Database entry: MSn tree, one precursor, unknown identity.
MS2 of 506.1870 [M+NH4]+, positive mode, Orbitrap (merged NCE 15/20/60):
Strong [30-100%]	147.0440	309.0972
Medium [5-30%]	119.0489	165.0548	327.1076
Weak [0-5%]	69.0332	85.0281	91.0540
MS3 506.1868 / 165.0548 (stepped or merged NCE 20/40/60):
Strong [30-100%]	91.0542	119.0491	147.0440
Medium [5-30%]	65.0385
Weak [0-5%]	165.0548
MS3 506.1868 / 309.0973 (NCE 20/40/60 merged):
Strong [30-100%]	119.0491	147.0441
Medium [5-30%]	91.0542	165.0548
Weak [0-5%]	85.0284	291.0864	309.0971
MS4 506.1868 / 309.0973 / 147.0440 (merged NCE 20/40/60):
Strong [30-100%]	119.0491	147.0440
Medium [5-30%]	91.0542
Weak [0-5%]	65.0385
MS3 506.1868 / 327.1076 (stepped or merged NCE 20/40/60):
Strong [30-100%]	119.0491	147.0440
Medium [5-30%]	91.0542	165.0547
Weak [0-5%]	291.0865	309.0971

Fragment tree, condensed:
C21H32NO13+, minus C12H23NO10 gives C9H9O3+
C21H32NO13+, minus C6H15NO6 gives C15H17O7+, minus C6H10O5 gives C9H7O2+
C21H32NO13+, minus C6H13NO5 gives C15H19O8+
Formula: C21H28O13
Smiles: O=C(C=Cc1ccc(O)cc1)OCC1OC(OC2(CO)OC(CO)C(O)C2O)C(O)C(O)C1O
